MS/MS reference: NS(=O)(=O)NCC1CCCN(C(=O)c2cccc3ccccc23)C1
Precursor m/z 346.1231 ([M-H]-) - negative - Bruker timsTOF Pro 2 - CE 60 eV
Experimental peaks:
tall (over 30%): m/z 77.9655 [NO2S-], 78.9735 [HNO2S-], 79.9813 [H2NO2S-], 94.9920 [H3N2O2S-], 127.0555 [C10H7-]
medium (5 to 30%): m/z 63.9643 [O2S-]
CCS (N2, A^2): 183.1
